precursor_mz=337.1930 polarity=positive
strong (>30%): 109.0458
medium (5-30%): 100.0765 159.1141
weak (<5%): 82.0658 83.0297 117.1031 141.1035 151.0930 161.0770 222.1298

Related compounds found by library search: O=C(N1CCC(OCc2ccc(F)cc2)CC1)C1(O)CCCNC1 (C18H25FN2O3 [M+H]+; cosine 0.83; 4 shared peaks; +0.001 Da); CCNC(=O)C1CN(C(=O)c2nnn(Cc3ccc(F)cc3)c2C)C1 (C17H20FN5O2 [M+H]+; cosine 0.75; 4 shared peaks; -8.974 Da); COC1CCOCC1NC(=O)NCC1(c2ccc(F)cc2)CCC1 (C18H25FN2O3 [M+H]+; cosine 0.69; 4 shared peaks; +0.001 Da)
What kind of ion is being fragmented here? [M+H]+
Candidate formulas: C13H29ClN6S (-1.7 ppm), C18H25FN2O3 (+2.4 ppm), C16H27F3N2S (+3.0 ppm), C11H22F2N8O2 (+7.0 ppm), C17H33ClO2S (-9.7 ppm); 33 CHNOPSFCl formulas within 10 ppm
MolecularFormula: C18H25FN2O3
Note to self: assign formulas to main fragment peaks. 159.1141 C7H15N2O2+; 117.1031 C5H13N2O+; 109.0458 C7H6F+; 100.0765 C5H10NO+
IHD? 7
Q: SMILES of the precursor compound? CC(=O)NCC1CN(C(=O)C(C)CCc2ccccc2F)CCO1
Which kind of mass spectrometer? Bruker timsTOF Pro 2
Collision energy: 40 eV
Collision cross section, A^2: 174.4
